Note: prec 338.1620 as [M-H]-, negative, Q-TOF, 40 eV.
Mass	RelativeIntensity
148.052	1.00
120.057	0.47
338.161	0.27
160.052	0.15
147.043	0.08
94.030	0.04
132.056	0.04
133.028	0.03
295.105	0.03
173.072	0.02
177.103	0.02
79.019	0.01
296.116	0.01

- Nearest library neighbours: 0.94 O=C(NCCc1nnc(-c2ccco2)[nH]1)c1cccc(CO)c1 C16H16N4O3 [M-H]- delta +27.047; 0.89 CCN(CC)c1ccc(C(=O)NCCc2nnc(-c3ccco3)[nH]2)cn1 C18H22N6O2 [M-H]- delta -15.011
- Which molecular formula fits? C18H21N5O2
- Notes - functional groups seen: amide, aniline nitrogen, benzene ring, furan
- Any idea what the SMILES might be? CC(C)Nc1cccc(C(=O)NCCc2nnc(-c3ccco3)[nH]2)c1
